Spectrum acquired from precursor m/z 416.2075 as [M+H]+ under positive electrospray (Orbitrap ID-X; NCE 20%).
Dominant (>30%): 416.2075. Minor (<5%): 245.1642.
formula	C24H25N5O2
groups	amide; benzene ring; pyridine; piperidine; pyrazole
name	2-METHYL-1-{1-[5-(PYRIDIN-4-YL)-1H-PYRAZOLE-3-CARBONYL]PIPERIDINE-4-CARBONYL}-2,3-DIHYDRO-1H-INDOLE
smiles	CC1Cc2ccccc2N1C(=O)C1CCN(C(=O)c2cc(-c3ccncc3)n[nH]2)CC1
